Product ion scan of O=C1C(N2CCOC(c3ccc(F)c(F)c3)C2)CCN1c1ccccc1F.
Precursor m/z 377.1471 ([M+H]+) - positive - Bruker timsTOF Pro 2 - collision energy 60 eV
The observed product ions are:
STRONG, above 30% of base peak | 124.056 [C7H7FN+]
MEDIUM, 5-30% | 70.065 [C4H8N+]	77.038 [C6H5+]	81.057 [C5H7N+]	98.060 [C5H8NO+]	122.041	150.072	153.039 [C8H5F2N+]	166.047	168.063	178.067 [C10H9FNO+]	191.099
WEAK, below 5% | 138.072	141.051 [C8H7F2+]	148.057	151.036
Ion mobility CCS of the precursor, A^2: 190.0
